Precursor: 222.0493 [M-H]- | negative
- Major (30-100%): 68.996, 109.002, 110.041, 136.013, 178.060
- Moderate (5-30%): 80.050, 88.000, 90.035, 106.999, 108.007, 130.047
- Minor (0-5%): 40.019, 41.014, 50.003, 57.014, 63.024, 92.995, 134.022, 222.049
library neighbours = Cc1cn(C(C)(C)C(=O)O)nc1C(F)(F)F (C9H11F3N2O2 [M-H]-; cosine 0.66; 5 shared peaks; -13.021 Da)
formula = C7H8F3N3O2
fragments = 178.060 C6H7F3N3-, 136.013 C3HF3N3-, 68.996 CF3-
rdbe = 4
smiles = CC(C)n1nnc(C(=O)O)c1C(F)(F)F
instrument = Orbitrap ID-X, MSn scans merged into one pseudo-MS2
collision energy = merged NCE 15/20/40/60
